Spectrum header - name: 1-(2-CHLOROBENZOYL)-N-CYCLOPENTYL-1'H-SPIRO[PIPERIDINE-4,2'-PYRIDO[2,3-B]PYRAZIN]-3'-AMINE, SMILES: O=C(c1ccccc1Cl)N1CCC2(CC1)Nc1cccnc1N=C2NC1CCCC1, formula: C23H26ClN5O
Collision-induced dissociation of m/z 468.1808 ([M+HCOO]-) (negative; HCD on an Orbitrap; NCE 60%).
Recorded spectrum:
dominant (over 30%): [239.1304 44.9978 41.9982]
intermediate (5 to 30%): [154.0063 170.0723 267.1617]
minor (up to 5%): [199.0992 175.0210 337.0856 169.0516 201.1144 241.1455 253.1460 182.0723]
